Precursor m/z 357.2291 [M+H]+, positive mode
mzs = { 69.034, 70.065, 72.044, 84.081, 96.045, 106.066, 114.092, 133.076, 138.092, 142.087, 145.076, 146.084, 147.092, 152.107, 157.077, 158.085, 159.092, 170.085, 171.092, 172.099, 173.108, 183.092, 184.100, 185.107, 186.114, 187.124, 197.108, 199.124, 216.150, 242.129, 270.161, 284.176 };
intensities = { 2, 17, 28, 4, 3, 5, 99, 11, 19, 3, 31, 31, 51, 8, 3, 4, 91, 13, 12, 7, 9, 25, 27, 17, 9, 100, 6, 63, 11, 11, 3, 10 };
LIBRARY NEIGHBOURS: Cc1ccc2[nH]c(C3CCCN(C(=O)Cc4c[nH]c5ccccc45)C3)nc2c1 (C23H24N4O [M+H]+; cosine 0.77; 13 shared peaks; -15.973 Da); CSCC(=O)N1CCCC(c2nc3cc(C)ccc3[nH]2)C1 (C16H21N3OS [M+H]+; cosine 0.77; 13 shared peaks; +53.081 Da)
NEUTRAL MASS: 356.2212
CANDIDATE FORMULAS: C15H31F3N4S (-0.9 ppm), C20H28N4O2 (+1.7 ppm), C16H33FO7 (+2.2 ppm), C13H25FN10O (+6.0 ppm); 36 CHNOPSFCl formulas within 10 ppm
FORMULA: C20H28N4O2
FRAGMENTS: 187.124 C12H15N2+, 159.092 C10H11N2+, 114.092 C6H12NO+
SMILES: CCNC(=O)CCCC(=O)N1CCCC(c2nc3ccc(C)cc3[nH]2)C1
INSTRUMENT: Bruker timsTOF Pro 2
COLLISION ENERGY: 60 eV
CCS: 183.6
